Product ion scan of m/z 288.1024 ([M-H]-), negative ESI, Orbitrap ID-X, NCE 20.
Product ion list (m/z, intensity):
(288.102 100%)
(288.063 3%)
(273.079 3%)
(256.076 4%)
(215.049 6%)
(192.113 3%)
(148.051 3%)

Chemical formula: C11H19N3O4S
Proposed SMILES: c1(S(=O)(=O)NCC)cc(OC)ncc1NCCOC
